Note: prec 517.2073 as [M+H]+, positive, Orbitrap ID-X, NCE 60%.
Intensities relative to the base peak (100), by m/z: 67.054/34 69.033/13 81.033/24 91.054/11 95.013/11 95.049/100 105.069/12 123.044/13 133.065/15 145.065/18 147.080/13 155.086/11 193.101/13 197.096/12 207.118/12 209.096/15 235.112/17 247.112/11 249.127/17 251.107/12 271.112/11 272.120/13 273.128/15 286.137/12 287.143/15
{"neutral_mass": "516.1995", "precursor_ion": "C27H33O10+", "fragments": "145.065 C10H9O+, 95.049 C6H7O+, 81.033 C5H5O+", "formula": "C27H32O10", "rdbe": "12", "class": "Eicosanoids", "np_class": "Terpenoids > Triterpenoids", "groups": "ester; lactone; ketone; alcohol; methoxy; furan; epoxide", "smiles": "COC(=O)C(O)C1C2(C)CC3(O)C(C(=O)C2O)C24OC25CC(=O)OC(c2ccoc2)C5(C)CCC4C13C"}
